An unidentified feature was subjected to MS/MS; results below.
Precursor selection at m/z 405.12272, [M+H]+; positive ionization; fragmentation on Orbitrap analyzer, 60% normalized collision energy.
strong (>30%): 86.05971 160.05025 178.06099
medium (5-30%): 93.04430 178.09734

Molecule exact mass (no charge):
404.1154
What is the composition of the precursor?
C18H21N4O5S+
Interpreted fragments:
178.06099 C8H8N3O2+; 160.05025 C8H6N3O+; 86.05971 C4H8NO+
Any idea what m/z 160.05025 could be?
C8H6N3O+
Which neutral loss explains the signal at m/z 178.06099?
C10H13NO3S
What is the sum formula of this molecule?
C18H20N4O5S
Unsaturation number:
11
Can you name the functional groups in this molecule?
sulfonamide, benzene ring, pyridine, morpholine
SMILES:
O=c1n(CCOc2ccccc2)nc2ccc(S(=O)(=O)N3CCOCC3)cn12
